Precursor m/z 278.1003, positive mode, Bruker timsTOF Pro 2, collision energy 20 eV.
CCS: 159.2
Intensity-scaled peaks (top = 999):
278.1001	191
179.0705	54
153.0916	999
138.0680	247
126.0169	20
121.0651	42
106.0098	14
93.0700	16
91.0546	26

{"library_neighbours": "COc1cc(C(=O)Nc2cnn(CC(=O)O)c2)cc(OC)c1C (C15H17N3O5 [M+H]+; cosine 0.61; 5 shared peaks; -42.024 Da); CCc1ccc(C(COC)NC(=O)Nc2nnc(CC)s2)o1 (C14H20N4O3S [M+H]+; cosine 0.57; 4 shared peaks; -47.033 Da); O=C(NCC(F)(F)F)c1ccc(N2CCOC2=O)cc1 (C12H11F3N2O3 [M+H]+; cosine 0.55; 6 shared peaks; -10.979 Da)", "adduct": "[M+H]+", "formula": "C12H14F3NO3", "groups": "amide, methoxy, benzene ring, trifluoromethyl", "smiles": "COc1cc(C(=O)NCC(F)(F)F)cc(OC)c1C", "name": "3,5-dimethoxy-4-methyl-N-(2,2,2-trifluoroethyl)benzamide"}
